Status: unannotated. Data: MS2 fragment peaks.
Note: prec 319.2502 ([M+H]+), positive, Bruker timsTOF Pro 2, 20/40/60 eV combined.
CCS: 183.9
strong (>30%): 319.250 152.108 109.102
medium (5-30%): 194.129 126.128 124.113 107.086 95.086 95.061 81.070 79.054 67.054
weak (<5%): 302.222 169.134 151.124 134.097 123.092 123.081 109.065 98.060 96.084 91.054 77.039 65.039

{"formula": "C18H30N4O", "smiles": "C1CN(C(=O)NCC(c2ccnn2C)C(C)C)CC12CCCC2"}
